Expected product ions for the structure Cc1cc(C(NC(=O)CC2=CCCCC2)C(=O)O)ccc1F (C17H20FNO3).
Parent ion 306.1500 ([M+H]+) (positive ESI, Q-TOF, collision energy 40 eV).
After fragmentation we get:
81.071 | 5 "C6H9+",
91.055 | 5,
93.071 | 9,
95.030 | 3 "C6H4F+",
95.086 | 100 "C7H11+",
109.045 | 17 "C7H6F+",
111.061 | 70 "C7H8F+",
121.045 | 2 "C8H6F+",
138.072 | 39 "C8H9FN+",
139.057 | 99 "C8H8FO+",
167.051 | 98 "C9H8FO2+"
